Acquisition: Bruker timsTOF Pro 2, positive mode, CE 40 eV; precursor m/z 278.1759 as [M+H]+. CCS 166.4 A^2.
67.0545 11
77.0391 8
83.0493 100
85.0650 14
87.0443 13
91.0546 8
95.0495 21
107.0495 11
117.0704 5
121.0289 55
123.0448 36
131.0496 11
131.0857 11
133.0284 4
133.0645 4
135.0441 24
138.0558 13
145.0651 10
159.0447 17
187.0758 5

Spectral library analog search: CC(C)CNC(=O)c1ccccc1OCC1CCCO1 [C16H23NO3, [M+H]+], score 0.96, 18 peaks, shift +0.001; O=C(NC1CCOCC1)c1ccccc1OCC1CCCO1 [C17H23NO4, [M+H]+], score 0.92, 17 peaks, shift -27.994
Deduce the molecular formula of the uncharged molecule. C16H23NO3
Putative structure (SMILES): CCC(C)NC(=O)c1ccccc1OCC1CCCO1
Putative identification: N-(butan-2-yl)-2-[(oxolan-2-yl)methoxy]benzamide
